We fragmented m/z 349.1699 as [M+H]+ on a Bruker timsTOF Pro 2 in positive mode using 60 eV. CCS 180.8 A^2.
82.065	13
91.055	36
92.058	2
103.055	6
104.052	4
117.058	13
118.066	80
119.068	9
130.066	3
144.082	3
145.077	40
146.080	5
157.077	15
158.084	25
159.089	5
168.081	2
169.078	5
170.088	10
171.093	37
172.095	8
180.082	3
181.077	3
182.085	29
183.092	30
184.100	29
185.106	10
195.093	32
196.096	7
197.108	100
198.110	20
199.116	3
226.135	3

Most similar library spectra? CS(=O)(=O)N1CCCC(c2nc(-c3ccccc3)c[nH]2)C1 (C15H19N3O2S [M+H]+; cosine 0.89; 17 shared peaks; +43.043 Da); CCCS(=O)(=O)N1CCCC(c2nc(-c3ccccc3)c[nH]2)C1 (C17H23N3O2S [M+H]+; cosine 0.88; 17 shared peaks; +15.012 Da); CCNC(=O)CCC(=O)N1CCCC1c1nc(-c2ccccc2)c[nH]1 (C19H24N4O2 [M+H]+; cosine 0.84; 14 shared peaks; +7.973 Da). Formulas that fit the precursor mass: C9H26ClFN8OS (+1.0 ppm), C15H18F2N8 (+1.1 ppm), C17H24N4O2S (+1.8 ppm), C20H26FO2P (-8.1 ppm); 58 CHNOPSFCl formulas within 10 ppm. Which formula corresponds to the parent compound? C17H24N4O2S. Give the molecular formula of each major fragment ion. 197.108 C13H13N2+, 195.093 C13H11N2+, 171.093 C11H11N2+, 145.077 C9H9N2+, 118.066 C8H8N+. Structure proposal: CCN(C)S(=O)(=O)N1CCCC(c2nc(-c3ccccc3)c[nH]2)C1.
